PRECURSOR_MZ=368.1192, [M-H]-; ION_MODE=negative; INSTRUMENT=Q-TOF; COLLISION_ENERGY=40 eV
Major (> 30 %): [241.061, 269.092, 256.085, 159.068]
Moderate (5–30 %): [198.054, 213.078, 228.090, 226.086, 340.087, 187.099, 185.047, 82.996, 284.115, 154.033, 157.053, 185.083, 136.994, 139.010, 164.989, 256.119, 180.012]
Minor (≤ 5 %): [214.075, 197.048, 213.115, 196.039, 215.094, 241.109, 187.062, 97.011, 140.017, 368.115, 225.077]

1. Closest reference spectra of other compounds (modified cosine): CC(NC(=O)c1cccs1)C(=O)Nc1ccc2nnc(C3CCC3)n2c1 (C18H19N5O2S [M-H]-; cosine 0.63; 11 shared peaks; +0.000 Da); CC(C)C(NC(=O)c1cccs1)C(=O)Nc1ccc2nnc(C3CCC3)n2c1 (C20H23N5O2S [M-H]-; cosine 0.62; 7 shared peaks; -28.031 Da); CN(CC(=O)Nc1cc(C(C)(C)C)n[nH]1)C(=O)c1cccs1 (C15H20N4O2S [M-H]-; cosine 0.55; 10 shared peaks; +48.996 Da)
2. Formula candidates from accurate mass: C18H19N5O2S (+1.4 ppm), C11H22ClFN7O2P (+5.3 ppm), C21H21FNO2P (-7.9 ppm); 95 CHNOPSFCl formulas within 10 ppm
3. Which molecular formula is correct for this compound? C18H19N5O2S
4. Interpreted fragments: 269.092 C13H11N5O2-, 256.085 C12H10N5O2-, 241.061 C11H7N5O2-, 213.078 C11H9N4O-, 159.068 C8H7N4-
5. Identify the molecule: N-{3-cyclobutyl-[1,2,4]triazolo[4,3-a]pyridin-6-yl}-2-[N-methyl-1-(thiophen-2-yl)formamido]acetamide
6. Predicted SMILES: CN(CC(=O)Nc1ccc2nnc(C3CCC3)n2c1)C(=O)c1cccs1
